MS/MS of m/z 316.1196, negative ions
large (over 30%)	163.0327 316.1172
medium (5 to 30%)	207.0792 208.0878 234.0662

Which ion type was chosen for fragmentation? [M-H]-. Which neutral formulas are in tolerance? C12H22F3NO3S (-1.2 ppm), C11H25Cl2N3O3 (-1.3 ppm), C18H15N5O (-2.5 ppm); 19 CHNOPSFCl formulas within 5 ppm. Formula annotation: C18H15N5O. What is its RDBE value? 14. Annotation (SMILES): c1cc(C(=O)Nc2ccc(-c3nc4ccccc4[nH]3)cc2)nn1C. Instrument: Orbitrap ID-X. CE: merged NCE 20/45/60.
